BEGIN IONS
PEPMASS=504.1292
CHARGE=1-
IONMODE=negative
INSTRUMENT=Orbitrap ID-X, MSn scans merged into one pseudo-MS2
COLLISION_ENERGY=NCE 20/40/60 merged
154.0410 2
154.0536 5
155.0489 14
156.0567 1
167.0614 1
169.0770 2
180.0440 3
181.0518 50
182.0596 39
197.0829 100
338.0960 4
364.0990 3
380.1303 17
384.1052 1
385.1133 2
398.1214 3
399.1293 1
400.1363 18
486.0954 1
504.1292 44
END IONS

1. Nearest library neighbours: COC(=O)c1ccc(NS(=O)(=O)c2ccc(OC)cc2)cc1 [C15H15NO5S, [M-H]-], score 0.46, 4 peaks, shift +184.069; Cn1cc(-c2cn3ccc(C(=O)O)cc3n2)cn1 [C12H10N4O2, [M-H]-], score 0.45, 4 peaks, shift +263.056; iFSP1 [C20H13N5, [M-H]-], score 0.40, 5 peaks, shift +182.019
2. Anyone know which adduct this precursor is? [M-H]-
3. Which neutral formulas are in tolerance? C12H28Cl2F3N9O3S (0.0 ppm), C19H27N3O11S (-0.3 ppm), C16H31ClF3NO9S (+0.9 ppm), C26H21F2N5O2S (-3.8 ppm), C20H29ClFN5O3S2 (-3.9 ppm); 216 CHNOPSFCl formulas within 5 ppm
4. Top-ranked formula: C26H21F2N5O2S
5. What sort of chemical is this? Benzimidazoles / Phenylbenzimidazoles
6. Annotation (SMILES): Fc1cc(F)ccc1-c1cc(NS(=O)(=O)C2CC2)cc(-n2cnc3cc(-c4cnn(C)c4)ccc32)c1
